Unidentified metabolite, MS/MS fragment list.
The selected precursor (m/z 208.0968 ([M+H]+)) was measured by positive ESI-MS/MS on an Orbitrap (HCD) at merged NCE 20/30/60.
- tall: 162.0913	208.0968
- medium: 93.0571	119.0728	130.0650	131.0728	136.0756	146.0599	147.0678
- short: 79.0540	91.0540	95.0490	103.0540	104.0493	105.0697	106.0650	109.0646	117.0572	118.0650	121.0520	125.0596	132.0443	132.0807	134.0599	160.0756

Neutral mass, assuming [M+H]+: 208.0968 - 1.0073 = 207.0895 Da.
4 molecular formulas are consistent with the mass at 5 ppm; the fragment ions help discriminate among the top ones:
C11H13NO3 -0.1 ppm, 100%
C9H15F2NS +0.9 ppm, 6%
C6H14ClN5O +4.0 ppm, 0%
C5H14N5O2P +4.9 ppm, 41%
Peak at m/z 162.0913: consistent with C10H12NO+ from C11H13NO3, impossible for C5H14N5O2P.
On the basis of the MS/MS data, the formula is C11H13NO3 (-0.1 ppm; 6 rings and double bonds).
With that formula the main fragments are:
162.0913 C10H12NO+, loss of formic acid (or H2O + CO) (CH2O2)
147.0678 C9H9NO+, loss of C2H5O2
136.0756 C8H10NO+, loss of C3H4O2
131.0728 C9H9N+, loss of C2H5O3
93.0571 C6H7N+, loss of C5H7O3
It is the C11H13NO3 compound drawn as COc1ccc2c(c1)NC(C(=O)O)CC2.
